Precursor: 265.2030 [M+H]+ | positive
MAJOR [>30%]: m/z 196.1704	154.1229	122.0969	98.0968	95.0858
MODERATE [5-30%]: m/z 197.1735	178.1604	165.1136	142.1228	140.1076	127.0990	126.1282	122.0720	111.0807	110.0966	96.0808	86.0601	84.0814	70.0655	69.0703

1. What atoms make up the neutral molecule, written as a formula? C14H24N4O
2. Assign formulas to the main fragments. 196.1704 C12H22NO+; 98.0968 C6H12N+; 95.0858 C7H11+
3. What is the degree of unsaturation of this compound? 5
4. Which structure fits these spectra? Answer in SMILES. CC1(C)CCC(CN2CCC(n3cncn3)CC2)O1
5. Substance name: 1-[(5,5-dimethyloxolan-2-yl)methyl]-4-(1H-1,2,4-triazol-1-yl)piperidine
6. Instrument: Bruker timsTOF Pro 2
7. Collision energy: 40 eV
8. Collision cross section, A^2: 161.2
